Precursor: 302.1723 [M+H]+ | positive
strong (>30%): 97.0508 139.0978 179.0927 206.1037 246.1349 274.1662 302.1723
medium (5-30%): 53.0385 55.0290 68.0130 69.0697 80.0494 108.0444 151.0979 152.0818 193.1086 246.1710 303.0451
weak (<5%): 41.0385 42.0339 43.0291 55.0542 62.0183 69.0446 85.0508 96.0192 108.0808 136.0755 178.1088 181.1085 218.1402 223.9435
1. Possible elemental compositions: C14H19N7O (-0.3 ppm), C16H22F3NO (-1.1 ppm), C14H27N3S2 (+1.3 ppm), C9H19F4N7 (+4.0 ppm); 10 CHNOPSFCl formulas within 5 ppm
2. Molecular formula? C14H19N7O
3. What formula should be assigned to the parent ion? C14H20N7O+
4. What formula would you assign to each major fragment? 193.1086 C9H13N4O+, 179.0927 C8H11N4O+, 152.0818 C7H10N3O+, 151.0979 C7H11N4+, 139.0978 C6H11N4+, 97.0508 C3H5N4+, 80.0494 C5H6N+, 69.0697 C5H9+
5. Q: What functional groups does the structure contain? amide
6. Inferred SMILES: CC1CN(C(=O)c2cn(CC3CCC3)nn2)c2ncnn2C1
7. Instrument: Orbitrap ID-X, MSn scans merged into one pseudo-MS2
8. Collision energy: merged NCE 20/30/40/60
